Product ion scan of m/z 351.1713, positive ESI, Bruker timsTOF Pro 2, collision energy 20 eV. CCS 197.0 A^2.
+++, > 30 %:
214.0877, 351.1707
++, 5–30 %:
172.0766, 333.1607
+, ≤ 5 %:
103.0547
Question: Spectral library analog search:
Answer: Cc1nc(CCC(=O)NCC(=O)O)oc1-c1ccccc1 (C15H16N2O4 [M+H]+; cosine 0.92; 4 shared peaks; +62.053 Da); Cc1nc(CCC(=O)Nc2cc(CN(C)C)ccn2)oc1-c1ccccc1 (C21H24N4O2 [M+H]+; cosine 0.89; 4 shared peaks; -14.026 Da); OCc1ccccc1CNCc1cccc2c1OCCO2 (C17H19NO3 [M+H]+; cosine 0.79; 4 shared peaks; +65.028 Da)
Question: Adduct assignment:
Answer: [M+H]+
Question: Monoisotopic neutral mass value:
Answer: 350.1630
Question: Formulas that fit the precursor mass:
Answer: C21H22N2O3 (+2.8 ppm), C10H22N8O6 (-6.3 ppm), C16H22F4N2O2 (+6.5 ppm), C12H25F3N2O6 (-7.0 ppm); 55 CHNOPSFCl formulas within 10 ppm
Question: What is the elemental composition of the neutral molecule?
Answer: C21H22N2O3
Question: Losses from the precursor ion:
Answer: H2O (water) to 333.1607
Question: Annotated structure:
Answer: c1cccc(-c2oc(CCC(=O)Nc3ccc(COC)cc3)nc2C)c1
